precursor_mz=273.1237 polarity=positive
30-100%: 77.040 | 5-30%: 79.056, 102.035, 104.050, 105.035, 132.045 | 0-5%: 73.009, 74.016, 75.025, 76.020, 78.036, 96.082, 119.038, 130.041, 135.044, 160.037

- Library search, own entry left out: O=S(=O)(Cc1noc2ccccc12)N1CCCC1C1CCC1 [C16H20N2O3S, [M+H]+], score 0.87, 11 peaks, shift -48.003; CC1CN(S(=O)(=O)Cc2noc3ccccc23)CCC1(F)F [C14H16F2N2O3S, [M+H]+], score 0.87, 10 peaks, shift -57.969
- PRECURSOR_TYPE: [M+H]+
- Candidate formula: C15H16N2O3
- Elemental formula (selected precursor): C15H17N2O3+
- Is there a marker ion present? 77.040 = phenyl
- Which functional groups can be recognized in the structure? amide; benzene ring
- SMILES: N(C(=O)Cc1noc2ccccc12)C1CC2CCC1O2
- Which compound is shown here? 2-(1,2-benzoxazol-3-yl)-N-[(1S,2R,4R)-7-oxabicyclo[2.2.1]heptan-2-yl]acetamide
- Which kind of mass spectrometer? Bruker timsTOF Pro 2
- Which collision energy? 60 eV
- Collision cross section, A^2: 165.6
